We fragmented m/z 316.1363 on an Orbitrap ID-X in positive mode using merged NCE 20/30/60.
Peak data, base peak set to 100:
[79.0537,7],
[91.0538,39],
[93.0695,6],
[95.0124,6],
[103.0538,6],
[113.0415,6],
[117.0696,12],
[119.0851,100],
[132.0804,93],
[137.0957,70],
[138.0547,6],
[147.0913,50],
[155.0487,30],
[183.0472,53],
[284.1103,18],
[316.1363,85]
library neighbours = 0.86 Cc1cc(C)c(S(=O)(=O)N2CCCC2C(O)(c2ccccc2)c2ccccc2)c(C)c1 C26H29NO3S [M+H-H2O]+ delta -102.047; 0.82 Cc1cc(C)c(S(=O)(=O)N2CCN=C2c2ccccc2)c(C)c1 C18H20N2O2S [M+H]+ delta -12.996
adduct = [M+H]+
neutral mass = 315.1293
candidate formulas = C18H21NO2S (-0.9 ppm), C11H21N7S2 (-3.1 ppm), C11H18FN7OS (+4.0 ppm); 19 CHNOPSFCl formulas within 5 ppm
formula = C18H21NO2S
fragments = 284.1103 C17H18NOS+, 183.0472 C9H11O2S+, 132.0804 C9H10N+, 119.0851 C9H11+, 91.0538 C7H7+
diagnostic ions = 91.0538 = benzyl/tropylium
groups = sulfonamide; benzene ring
smiles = Cc1ccc(S(=O)(=O)N2CCc3ccccc3C2)c(C)c1C
name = 2-[(2,3,4-trimethylphenyl)sulfonyl]-1,2,3,4-tetrahydroisoquinoline
